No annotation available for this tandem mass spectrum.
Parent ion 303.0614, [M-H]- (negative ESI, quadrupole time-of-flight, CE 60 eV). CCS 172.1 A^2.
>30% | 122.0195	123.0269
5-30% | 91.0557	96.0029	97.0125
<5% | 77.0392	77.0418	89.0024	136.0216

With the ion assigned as [M-H]-, the free molecule has mass 303.0614 + 1.0073 = 304.0687.
Mass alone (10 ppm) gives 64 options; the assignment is C15H13FN2O2S, error +1.6 ppm, RDBE 10.
MS2 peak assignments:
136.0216 C7H6NS-, loss of C8H6FNO2
123.0269 C7H7S-, loss of C8H5FN2O2
122.0195 C7H6S-, loss of C8H6FN2O2
96.0029 C5H4S-, loss of C10H8FN2O2
Substructures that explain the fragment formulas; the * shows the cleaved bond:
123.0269 *c1sccc1C1CC1
122.0195 *c1sccc1C1CC1
Solution: N-(3-carbamoyl-4-fluorophenyl)-3-cyclopropylthiophene-2-carboxamide (C15H13FN2O2S), SMILES NC(=O)c1cc(NC(=O)c2sccc2C2CC2)ccc1F.
